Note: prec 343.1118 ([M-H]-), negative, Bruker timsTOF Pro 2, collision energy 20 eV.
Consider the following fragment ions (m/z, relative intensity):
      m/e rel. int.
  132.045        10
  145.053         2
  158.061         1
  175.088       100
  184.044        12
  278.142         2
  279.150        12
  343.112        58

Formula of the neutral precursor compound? C18H20N2O3S
SMILES: Cc1cccc(CS(=O)(=O)NCCN2C(=O)Cc3ccccc32)c1
